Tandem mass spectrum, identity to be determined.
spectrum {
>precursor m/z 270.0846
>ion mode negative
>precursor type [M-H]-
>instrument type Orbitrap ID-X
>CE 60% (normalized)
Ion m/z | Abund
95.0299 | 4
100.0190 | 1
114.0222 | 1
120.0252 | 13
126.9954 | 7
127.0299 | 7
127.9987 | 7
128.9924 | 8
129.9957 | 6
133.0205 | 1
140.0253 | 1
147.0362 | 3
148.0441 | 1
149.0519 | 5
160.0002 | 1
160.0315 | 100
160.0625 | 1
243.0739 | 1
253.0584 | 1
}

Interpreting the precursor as [M-H]- gives M = 270.0846 + 1.0073, i.e. 271.0919 Da.
Against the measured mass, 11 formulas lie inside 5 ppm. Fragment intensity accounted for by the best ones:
C15H11F2N3 -0.8 ppm, 83%
C9H19ClFN3OS -1.0 ppm, 61%
C7H15F2N5O2S +1.6 ppm, 26%
The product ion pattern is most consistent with C15H11F2N3 (mass error -0.8 ppm, RDBE 11).
Fragment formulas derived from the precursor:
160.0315 C8H3FN3-, loss of C7H7F
149.0519 C8H6FN2-, loss of C7H4FN
147.0362 C8H4FN2-, loss of C7H6FN
127.0299 C8H3N2-, loss of C7H7F2N
95.0299 C6H4F-, loss of C9H6FN3
Substructures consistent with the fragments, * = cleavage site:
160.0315 *Nc1ncnc2ccc(F)cc12
149.0519 *c1ncnc2ccc(F)cc12
147.0362 *c1ncnc2ccc(F)cc12
127.0299 *c1ccc2ncnc(*)c2c1
Thus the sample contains Spautin-1 (C15H11F2N3), drawn as Fc1ccc(CNc2ncnc3ccc(F)cc23)cc1.
